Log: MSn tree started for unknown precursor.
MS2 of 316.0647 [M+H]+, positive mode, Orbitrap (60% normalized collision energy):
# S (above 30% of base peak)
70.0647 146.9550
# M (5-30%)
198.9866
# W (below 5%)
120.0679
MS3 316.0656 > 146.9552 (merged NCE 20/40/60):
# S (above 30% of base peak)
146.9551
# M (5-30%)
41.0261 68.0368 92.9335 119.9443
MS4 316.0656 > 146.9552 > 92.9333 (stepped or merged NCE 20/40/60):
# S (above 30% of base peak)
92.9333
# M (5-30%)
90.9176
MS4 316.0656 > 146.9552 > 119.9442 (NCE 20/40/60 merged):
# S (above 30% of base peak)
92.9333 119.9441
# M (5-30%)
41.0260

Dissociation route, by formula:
C12H19BrN3O2+ -(C9H15NO2)-> C3H4BrN2+ -(C2H2N2)-> CH2Br+
C12H19BrN3O2+ -(C9H15NO2)-> C3H4BrN2+ -(CHN)-> C2H3BrN+
Question: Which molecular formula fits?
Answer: C12H18BrN3O2
Question: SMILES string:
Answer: CC(C)(C)OC(=O)N1CCCC1c1ncc(Br)[nH]1
